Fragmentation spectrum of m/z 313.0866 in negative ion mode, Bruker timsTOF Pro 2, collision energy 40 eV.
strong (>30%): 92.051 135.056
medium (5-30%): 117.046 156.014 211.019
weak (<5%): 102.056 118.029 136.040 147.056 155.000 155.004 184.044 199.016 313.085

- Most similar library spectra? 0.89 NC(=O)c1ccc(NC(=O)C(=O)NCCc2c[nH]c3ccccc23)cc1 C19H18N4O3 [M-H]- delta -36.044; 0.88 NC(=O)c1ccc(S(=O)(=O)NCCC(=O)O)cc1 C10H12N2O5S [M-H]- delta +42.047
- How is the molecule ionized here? [M-H]-
- Which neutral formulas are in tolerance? C13H18N2O5S (+0.7 ppm), C12H16FN4O3P (-1.7 ppm), C15H16F2O5 (-8.6 ppm), C9H14N8O3S (+9.3 ppm); 65 CHNOPSFCl formulas within 10 ppm
- Molecular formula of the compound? C13H18N2O5S
- Give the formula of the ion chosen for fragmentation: C13H17N2O5S-
- Fragment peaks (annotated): 211.019 C8H7N2O3S-, 156.014 C6H6NO2S-, 92.051 C6H6N-
- Structural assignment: O(CC)C(=O)C(C)CNC(=O)c1ccc(S(N)(=O)=O)cc1
